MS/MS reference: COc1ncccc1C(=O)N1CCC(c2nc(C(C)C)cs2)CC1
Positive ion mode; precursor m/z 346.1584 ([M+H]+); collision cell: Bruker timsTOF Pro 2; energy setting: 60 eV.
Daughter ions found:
**Tall (above 30% of base peak)** 78.0351, 136.0401
**Medium (5-30%)** 80.0506, 106.0297, 108.0453
**Short (below 5%)** 93.0222
